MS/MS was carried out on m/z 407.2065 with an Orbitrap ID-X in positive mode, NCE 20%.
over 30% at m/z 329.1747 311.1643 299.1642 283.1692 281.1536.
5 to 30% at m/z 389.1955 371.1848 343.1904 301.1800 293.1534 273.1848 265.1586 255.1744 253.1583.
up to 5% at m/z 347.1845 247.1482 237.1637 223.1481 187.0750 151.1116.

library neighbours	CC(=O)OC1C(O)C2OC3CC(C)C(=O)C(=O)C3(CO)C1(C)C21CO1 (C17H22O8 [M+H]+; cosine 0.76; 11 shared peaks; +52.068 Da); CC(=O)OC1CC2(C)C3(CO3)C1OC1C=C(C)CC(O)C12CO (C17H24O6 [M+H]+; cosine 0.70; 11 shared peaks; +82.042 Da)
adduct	[M+H]+
formula	C22H30O7
fragments	389.1955 C22H29O6+; 371.1848 C22H27O5+; 343.1904 C21H27O4+; 329.1747 C20H25O4+; 311.1643 C20H23O3+; 299.1642 C19H23O3+; 283.1692 C19H23O2+; 281.1536 C19H21O2+
neutral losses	H2O (water) to 389.1955; H4O2 (two waters) to 371.1848
class	Lipids and lipid-like molecules / Prenol lipids
smiles	C=C1C(=O)C23C(O)C1CCC2C12COC3(O)C(O)C1C(C)(C)CCC2OC(C)=O
name	Lasiokaurin
main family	Lamiaceae
